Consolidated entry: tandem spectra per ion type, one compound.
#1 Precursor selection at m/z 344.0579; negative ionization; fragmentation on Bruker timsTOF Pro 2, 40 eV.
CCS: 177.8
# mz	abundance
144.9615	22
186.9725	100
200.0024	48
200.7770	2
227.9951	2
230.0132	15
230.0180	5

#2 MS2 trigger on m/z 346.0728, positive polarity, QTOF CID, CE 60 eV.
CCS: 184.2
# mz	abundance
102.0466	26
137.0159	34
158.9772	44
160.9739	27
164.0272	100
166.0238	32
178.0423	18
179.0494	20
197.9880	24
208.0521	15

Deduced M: 345.0652 from 344.0579 as [M-H]-; 345.0655 from 346.0728 as [M+H]+.
1. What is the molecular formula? C14H17Cl2N3O3
2. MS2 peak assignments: from the [M+H]+ precursor, 197.9880 C9H6Cl2N+; 164.0272 C9H7ClN+; 158.9772 C7H5Cl2+; 137.0159 C8H6Cl+; 102.0466 C8H6+
3. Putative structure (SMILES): Clc1cc(C2CN(CCC(=O)NC(N)=O)CCO2)ccc1Cl
